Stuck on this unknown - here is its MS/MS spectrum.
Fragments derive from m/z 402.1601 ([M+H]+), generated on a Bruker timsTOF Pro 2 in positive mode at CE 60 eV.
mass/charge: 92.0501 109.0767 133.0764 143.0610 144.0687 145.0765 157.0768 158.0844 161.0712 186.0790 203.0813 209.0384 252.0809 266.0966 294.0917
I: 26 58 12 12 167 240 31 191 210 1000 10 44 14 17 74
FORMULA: C19H23N5O3S
RDBE: 11
GROUPS: amide, sulfonamide, benzene ring, pyridine, imidazole
SMILES: Cc1ccnc(NC(=O)CCc2nc3cc(S(=O)(=O)N(C)C)ccc3n2C)c1
